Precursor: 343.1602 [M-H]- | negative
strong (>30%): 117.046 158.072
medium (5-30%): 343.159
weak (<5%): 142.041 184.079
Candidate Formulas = C18H24N4OS (+1.1 ppm), C16H26FN2O3P (+2.8 ppm), C10H20F4N8O (-6.2 ppm); 49 CHNOPSFCl formulas within 10 ppm
Formula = C18H24N4OS
Smiles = CC1CCN(C(=O)C(C)SCc2nc(N)c3ccccc3n2)CC1
Instrument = Bruker timsTOF Pro 2
Collision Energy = 20/40/60 eV combined
Ccs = 179.9
